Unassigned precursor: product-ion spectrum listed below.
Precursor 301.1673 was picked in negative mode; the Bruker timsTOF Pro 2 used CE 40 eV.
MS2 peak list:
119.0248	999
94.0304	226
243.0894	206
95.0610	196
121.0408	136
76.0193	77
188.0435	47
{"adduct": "[M-H]-", "formula": "C16H22N4O2", "smiles": "Cc1cc(C(=O)NCc2ccc(OC(C)(C)C)nc2)n(C)n1"}
